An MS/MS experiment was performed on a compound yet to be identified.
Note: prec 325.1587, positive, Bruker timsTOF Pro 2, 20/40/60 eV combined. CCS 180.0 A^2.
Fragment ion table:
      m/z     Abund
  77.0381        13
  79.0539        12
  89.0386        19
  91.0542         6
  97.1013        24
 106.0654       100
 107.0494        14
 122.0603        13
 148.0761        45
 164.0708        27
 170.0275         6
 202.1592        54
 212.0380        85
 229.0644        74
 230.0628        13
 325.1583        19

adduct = [M+H]+
precursor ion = C16H25N2O3S+
formula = C16H24N2O3S
name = N-({4-[(cyclohexylmethyl)sulfamoyl]phenyl}methyl)acetamide
smiles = CC(=O)NCc1ccc(S(=O)(=O)NCC2CCCCC2)cc1
